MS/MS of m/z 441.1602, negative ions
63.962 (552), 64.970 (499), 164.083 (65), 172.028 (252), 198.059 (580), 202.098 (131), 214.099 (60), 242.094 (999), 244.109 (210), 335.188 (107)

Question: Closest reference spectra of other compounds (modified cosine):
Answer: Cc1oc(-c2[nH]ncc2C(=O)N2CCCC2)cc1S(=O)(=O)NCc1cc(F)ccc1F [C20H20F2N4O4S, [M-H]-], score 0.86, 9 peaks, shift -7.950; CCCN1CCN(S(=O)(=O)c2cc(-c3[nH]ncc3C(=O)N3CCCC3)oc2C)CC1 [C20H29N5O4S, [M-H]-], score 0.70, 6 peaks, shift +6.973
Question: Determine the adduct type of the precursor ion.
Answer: [M-H]-
Question: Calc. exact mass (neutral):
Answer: 442.1675
Question: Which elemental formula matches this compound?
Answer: C22H26N4O4S
Question: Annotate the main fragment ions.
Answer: 242.094 C13H12N3O2-, 198.059 C9H12NO2S-, 172.028 C9H4N2O2-, 64.970 HO2S-, 63.962 O2S-
Question: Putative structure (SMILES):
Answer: Cc1oc(-c2[nH]ncc2C(=O)N2CCCC2)cc1S(=O)(=O)NCCCc1ccccc1
Question: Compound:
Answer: 2-METHYL-N-(3-PHENYLPROPYL)-5-[4-(PYRROLIDINE-1-CARBONYL)-1H-PYRAZOL-5-YL]FURAN-3-SULFONAMIDE
Question: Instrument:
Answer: Orbitrap ID-X
Question: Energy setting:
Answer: 45% (normalized)
